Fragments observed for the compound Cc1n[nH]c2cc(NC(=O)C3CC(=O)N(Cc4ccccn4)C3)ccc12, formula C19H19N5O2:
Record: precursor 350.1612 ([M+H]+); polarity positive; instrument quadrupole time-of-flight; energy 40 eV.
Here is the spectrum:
# Ion m/z | RA | annotation
121.0767 | 100 | C7H9N2+
92.0500 | 64 | C6H6N+
203.0823 | 26 | C11H11N2O2+
242.0935 | 16 | C13H12N3O2+
148.0876 | 14 | C8H10N3+
175.0871 | 8 | C10H11N2O+
224.0829 | 7 | C13H10N3O+
147.0922 | 6 | C9H11N2+
CCS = 187.5
